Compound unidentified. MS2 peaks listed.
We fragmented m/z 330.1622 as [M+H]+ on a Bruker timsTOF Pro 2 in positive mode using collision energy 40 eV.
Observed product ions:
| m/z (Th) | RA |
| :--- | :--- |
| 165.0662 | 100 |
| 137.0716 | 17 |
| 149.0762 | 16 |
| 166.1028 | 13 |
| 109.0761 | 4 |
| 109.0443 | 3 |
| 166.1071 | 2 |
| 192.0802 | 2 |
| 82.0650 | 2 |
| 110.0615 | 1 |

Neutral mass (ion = [M+H]+): 330.1622 - 1.0073 = 329.1549 Da.
41 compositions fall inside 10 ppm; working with C18H20FN3O2 (+2.9 ppm; RDBE 10).
Product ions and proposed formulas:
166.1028 C10H13FN+, loss of C8H8N2O2
165.0662 C8H9N2O2+, loss of C10H12FN
149.0762 C10H10F+, loss of C8H11N3O2
109.0761 C6H9N2+, loss of C12H12FNO2
Substructure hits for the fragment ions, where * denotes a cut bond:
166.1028 *N1CCc2cccc(F)c2C1C
165.0662 *C(=O)Nc1c(C)ccn(C)c1=O
149.0762 *CCc1cccc(F)c1C(*)C
Here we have N-(1,4-dimethyl-2-oxo-1,2-dihydropyridin-3-yl)-8-fluoro-1-methyl-1,2,3,4-tetrahydroisoquinoline-2-carboxamide, C18H20FN3O2, whose SMILES is Cc1ccn(C)c(=O)c1NC(=O)N1CCc2cccc(F)c2C1C.
